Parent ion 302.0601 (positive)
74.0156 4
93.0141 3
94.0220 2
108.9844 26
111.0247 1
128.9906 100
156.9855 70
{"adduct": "[M+H]+", "formula": "C13H13ClFNO4", "rdbe": "7", "smiles": "O=C(c1ccc(Cl)cc1F)N1CCC(O)(C(=O)O)CC1", "instrument": "Bruker timsTOF Pro 2", "collision_energy": "60 eV", "ccs": "164.4"}
